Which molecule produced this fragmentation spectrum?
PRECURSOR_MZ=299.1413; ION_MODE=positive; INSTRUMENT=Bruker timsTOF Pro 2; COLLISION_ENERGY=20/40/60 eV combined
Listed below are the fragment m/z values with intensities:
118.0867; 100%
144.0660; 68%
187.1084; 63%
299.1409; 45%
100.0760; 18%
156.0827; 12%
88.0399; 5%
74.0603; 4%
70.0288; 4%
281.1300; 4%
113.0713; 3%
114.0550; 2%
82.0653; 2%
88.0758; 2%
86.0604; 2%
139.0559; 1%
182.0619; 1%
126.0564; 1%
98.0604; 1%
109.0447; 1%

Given [M+H]+, one obtains M = 299.1413 - 1.0073 = 298.1340 Da.
A 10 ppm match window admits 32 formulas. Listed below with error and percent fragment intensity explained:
C11H20F2N2O5 0.0 ppm, 93%
C14H19FN2O4 +3.8 ppm, 100%
C8H20FN6O3P +7.3 ppm, 99%
C17H18N2O3 +7.7 ppm, 94%
C9H22N4O5S +9.8 ppm, 95%
Formula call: C14H19FN2O4 | +3.8 ppm | RDBE 6
Interpreting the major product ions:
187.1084 C8H15N2O3+, loss of C6H5FO
156.0827 C8H11FNO+, loss of C6H9NO3
144.0660 C6H10NO3+, loss of C8H10FNO
118.0867 C5H12NO2+, loss of C9H8FNO2
100.0760 C5H10NO+, loss of C9H10FNO3; methylene-morpholinium
Formula C14H19FN2O4 - structure O=C(NCCOc1cccc(F)c1)N1CCOC(CO)C1.
